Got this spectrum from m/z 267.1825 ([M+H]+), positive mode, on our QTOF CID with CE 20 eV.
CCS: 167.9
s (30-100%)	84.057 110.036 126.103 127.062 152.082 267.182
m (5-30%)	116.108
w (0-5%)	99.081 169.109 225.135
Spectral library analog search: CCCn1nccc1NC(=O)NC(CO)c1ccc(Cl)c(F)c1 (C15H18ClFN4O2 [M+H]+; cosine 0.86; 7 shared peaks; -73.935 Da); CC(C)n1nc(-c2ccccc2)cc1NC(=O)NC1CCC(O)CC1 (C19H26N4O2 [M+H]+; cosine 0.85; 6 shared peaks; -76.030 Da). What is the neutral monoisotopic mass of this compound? 266.1743. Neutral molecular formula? C13H22N4O2. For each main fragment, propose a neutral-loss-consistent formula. 152.082 C7H10N3O+, 127.062 C4H7N4O+, 126.103 C6H12N3+, 110.036 C4H4N3O+, 84.057 C3H6N3+. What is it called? 1-(4-methyloxan-4-yl)-3-[1-(propan-2-yl)-1H-pyrazol-5-yl]urea. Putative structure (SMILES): CC(C)n1nccc1NC(=O)NC1(C)CCOCC1.
